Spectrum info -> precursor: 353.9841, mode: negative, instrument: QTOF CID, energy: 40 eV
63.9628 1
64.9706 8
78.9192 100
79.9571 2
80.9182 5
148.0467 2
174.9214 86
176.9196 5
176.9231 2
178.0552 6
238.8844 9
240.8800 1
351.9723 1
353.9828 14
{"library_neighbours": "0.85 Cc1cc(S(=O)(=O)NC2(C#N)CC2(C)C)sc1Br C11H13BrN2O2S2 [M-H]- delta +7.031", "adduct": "[M-H]-", "formula": "C11H18BrNO3S2", "fragments": "238.8844 C5H4BrO2S2-; 178.0552 C6H12NO3S-; 174.9214 C5H4BrS-; 78.9192 Br-; 64.9706 HO2S-", "smiles": "c1(C)cc(S(=O)(=O)NC(CO)C(C)(C)C)sc1Br"}
